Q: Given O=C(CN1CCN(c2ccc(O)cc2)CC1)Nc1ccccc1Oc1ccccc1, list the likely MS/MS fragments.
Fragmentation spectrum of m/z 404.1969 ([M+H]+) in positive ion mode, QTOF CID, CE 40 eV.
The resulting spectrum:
INTENSE (> 30 %): 191.1185 [C11H15N2O+] 148.0762 [C9H10NO+] 70.0654 [C4H8N+]
MODERATE (5–30 %): 176.0950 [C10H12N2O+] 120.0448 [C7H6NO+]
FAINT (≤ 5 %): 97.0763 [C5H9N2+] 136.0765 [C8H10NO+]
CCS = 202.9
